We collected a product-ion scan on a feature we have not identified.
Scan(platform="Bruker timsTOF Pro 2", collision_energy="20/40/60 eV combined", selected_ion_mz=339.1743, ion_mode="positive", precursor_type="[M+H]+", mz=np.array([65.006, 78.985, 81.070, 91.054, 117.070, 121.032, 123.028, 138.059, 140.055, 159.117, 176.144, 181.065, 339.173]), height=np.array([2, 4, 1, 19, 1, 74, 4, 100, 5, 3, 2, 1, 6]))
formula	C17H26N2O3S
smiles	CS(=O)(=O)CCCNC(=O)NC1CCCC1Cc1ccccc1
